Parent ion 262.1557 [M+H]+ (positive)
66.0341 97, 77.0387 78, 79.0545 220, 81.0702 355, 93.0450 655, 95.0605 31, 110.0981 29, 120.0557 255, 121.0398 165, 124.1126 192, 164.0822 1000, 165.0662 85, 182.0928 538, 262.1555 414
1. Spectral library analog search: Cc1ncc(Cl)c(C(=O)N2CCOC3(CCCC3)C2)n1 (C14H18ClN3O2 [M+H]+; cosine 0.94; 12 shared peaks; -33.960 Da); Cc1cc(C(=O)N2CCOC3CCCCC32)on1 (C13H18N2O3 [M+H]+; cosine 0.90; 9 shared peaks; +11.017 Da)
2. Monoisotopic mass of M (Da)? 261.1477
3. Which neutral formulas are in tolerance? C7H19N9S (0.0 ppm), C11H20FN3O3 (-1.7 ppm), C14H19N3O2 (+2.7 ppm), C9H20ClN7 (+5.9 ppm), C9H19F4N3O (+7.7 ppm); 8 CHNOPSFCl formulas within 10 ppm
4. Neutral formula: C14H19N3O2
5. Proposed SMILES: Cc1cnc(C(=O)N2CCOC3(CCCC3)C2)cn1
6. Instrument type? Bruker timsTOF Pro 2
7. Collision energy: stepped 20/40/60 eV
8. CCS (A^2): 158.9
